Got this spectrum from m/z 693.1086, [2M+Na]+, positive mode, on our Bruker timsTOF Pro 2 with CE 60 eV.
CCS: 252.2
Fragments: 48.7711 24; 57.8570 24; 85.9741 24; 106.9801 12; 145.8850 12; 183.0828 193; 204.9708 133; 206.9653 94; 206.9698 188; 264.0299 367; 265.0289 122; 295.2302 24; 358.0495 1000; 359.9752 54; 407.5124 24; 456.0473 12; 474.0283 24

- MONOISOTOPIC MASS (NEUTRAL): 335.0594
- Molecular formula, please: C13H18ClNO5S
- Count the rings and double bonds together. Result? 5
- SMILES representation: CCN(CC(C)C(=O)O)S(=O)(=O)c1ccc(Cl)cc1OC
